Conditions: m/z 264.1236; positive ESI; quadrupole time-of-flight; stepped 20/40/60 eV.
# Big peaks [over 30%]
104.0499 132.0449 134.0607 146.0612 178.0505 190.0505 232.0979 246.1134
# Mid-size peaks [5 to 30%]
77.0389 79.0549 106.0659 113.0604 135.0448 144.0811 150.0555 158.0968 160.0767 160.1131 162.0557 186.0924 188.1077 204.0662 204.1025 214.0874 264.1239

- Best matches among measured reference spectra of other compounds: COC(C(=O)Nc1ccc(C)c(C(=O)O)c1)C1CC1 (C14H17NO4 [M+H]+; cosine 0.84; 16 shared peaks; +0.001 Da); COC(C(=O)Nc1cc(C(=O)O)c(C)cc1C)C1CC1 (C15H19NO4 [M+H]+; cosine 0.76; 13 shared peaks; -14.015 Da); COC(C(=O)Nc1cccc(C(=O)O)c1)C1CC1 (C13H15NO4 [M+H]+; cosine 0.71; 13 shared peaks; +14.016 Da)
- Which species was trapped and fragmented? [M+H]+
- How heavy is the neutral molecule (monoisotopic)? 263.1158
- Which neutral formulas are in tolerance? C14H17NO4 (+2.1 ppm), C7H14F5N5 (-2.3 ppm), C12H19F2NOS (+3.0 ppm), C15H18FNS (+7.3 ppm), C5H16F3N7S (+8.8 ppm); 15 CHNOPSFCl formulas within 10 ppm
- Top-ranked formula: C14H17NO4
- Which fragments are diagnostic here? 77.0389 = phenyl
- SMILES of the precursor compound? COC1CC(C(=O)Nc2ccc(C)c(C(=O)O)c2)C1
